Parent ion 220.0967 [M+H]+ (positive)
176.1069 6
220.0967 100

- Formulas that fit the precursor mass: C10H15F2NS (+0.4 ppm), C12H13NO3 (-0.5 ppm), C7H14ClN5O (+3.4 ppm), C6H14N5O2P (+4.2 ppm)
- Determine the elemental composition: C12H13NO3
- Exercise: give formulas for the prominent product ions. 176.1069 C11H14NO+
- Ring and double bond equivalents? 7
- Identity: 4-(2-oxopiperidin-1-yl)benzoic acid
- Please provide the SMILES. O=C(O)c1ccc(N2CCCCC2=O)cc1
- Instrument: Orbitrap ID-X
- CE: 20% (normalized)
